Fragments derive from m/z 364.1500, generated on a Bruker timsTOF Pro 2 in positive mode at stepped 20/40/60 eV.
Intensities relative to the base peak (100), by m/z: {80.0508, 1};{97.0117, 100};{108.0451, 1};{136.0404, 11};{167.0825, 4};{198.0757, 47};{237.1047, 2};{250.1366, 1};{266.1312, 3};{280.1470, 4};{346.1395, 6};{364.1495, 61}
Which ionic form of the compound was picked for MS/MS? [M+H]+. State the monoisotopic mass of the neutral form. 363.1417. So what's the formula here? C18H22FN3O2S. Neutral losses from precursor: H2O (water) to 346.1395. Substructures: amide; tertiary amine; pyridine; pyrrolidine; thiophene. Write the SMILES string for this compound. Cc1ccc(C(=O)N(C)CC2CC(F)CN2Cc2cccs2)c(=O)[nH]1.
